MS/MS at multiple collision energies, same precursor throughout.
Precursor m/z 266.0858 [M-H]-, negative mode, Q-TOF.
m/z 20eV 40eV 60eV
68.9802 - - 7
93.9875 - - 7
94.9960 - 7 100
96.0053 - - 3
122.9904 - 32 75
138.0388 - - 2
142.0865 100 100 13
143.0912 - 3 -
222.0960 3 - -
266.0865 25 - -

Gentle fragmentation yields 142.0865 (C7H12NO2-) as the main ion, while stronger fragmentation makes 94.9960 (C5H3S-) the main ion.
fragments	142.0865 C7H12NO2-; 122.9904 C6H3OS-; 94.9960 C5H3S-
formula	C13H17NO3S
smiles	O=C(O)CCC1CCN(C(=O)Cc2ccsc2)C1
